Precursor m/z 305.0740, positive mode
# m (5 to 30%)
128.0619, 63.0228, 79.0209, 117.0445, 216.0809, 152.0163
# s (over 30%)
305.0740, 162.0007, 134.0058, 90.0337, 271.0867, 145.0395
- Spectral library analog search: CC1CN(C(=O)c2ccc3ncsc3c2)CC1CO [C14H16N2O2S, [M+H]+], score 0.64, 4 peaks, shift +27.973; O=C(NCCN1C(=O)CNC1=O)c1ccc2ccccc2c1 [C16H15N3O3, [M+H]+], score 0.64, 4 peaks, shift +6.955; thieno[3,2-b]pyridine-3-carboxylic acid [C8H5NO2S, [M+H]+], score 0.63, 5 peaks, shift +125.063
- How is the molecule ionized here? [M+H]+
- Exact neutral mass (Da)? 304.0670
- State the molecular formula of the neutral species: C18H12N2OS
- Annotate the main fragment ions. 271.0867 C18H11N2O+; 162.0007 C8H4NOS+; 145.0395 C8H5N2O+
- Structure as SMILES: O=c1c2ccccc2nc(S)n1-c1cccc2ccccc12
- MS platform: Orbitrap ID-X, MSn scans merged into one pseudo-MS2
- Energy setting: NCE 20/40/45/60 merged
